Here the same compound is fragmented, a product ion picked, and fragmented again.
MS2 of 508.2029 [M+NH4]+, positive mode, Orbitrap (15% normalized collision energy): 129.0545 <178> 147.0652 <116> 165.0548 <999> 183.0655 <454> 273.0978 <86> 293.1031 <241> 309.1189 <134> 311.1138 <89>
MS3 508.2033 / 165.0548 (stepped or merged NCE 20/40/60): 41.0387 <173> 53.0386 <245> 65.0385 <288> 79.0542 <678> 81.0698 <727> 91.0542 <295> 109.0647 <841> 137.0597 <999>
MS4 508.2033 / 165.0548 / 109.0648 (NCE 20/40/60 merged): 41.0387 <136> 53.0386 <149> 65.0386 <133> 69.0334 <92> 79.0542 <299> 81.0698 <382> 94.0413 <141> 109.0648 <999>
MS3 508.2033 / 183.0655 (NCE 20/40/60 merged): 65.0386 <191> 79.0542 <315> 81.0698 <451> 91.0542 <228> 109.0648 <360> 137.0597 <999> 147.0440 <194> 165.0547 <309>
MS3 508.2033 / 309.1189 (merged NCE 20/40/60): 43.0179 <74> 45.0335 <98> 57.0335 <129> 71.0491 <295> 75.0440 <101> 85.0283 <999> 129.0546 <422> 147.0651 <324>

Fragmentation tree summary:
C21H34NO13+, minus C12H25NO10 gives C9H9O3+, minus C2O2 gives C7H9O+
C21H34NO13+, minus C12H23NO9 gives C9H11O4+
C21H34NO13+, minus C9H13NO4 gives C12H21O9+
Formula: C21H30O13
Np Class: Terpenoids > Monoterpenoids
Smiles: OCC1OC(OC2OC=CC3(OC4OC(C)C(O)C(O)C4O)C(=O)C=C(C)C23)C(O)C(O)C1O
Name: Teucardoside
Main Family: Lamiaceae
